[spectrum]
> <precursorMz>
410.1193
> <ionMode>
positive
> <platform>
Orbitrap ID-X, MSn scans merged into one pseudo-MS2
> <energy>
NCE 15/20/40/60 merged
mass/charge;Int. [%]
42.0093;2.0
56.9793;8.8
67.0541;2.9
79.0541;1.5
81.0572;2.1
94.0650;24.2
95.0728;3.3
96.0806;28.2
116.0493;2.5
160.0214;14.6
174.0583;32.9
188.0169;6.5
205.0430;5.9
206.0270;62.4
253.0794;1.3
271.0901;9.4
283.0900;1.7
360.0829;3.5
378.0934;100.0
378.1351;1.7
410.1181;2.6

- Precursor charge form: [M+H]+
- State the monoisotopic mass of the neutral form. 409.1130
- Possible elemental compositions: C15H21F2N3O6S (+0.3 ppm), C18H26ClF2NOS2 (+1.9 ppm), C18H23N3O4S2 (-2.4 ppm), C11H25Cl2N5O7 (-2.6 ppm); 92 CHNOPSFCl formulas within 5 ppm
- Formula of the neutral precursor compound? C18H23N3O4S2
- Give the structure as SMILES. COC1(CNC(=O)c2csc(-c3ccccc3)n2)CCN(S(C)(=O)=O)CC1
